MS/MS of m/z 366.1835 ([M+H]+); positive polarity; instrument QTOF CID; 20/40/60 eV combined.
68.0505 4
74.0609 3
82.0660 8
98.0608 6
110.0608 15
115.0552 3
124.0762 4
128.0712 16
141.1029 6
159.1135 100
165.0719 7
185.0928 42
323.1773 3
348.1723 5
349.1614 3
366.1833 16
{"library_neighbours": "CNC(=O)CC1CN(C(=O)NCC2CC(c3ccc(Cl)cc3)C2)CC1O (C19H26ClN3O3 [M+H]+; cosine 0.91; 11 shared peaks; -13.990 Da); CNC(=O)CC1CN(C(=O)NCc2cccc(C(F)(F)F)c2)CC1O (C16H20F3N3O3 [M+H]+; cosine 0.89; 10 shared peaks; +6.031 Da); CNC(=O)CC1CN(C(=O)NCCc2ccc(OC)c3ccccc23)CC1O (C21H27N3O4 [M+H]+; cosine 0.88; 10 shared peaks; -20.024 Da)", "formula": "C18H24FN3O4", "groups": "amide, alcohol, urea, benzene ring, pyrrolidine, aryl fluoride", "smiles": "CNC(=O)CC1CN(C(=O)NCc2cccc(OC3CC3)c2F)CC1O"}
